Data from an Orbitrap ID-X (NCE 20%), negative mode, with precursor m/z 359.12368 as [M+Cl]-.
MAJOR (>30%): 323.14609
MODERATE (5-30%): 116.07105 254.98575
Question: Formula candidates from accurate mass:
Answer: C13H28N2O3S2 (+0.4 ppm), C13H20N6O4 (-1.0 ppm), C18H22F2O3 (+1.8 ppm), C12H24N2O8 (+3.1 ppm); 15 CHNOPSFCl formulas within 5 ppm
Question: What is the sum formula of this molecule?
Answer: C13H20N6O4
Question: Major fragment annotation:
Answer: 323.14609 C13H19N6O4-, 116.07105 C5H10NO2-
Question: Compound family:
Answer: Carboxylic acids and derivatives / Amino acids, peptides, and analogues
Question: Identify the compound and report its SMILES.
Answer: CC(C)C(N)C(=O)OCCOCn1cnc2c(=O)nc(N)[nH]c21
Question: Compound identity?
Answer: Valacyclovir
